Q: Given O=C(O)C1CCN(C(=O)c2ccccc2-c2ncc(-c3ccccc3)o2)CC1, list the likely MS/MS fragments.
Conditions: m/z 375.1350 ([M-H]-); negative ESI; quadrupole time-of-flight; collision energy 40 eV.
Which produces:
(375.136 18) (C22H19N2O4-)
(331.146 66) (C21H19N2O2-)
(313.132 9)
(312.127 17)
(274.085 11)
(262.075 100) (C16H10N2O2-)
(261.080 32) (C17H11NO2-)
(253.099 19) (C15H13N2O2-)
(225.103 24) (C14H13N2O-)
(220.077 95) (C15H10NO-)
(199.087 8) (C12H11N2O-)
(198.092 56) (C13H12NO-)
(185.036 13) (C10H5N2O2-)
(170.061 30) (C11H8NO-)
(144.045 39) (C9H6NO-)
(119.050 23)
CCS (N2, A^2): 200.3
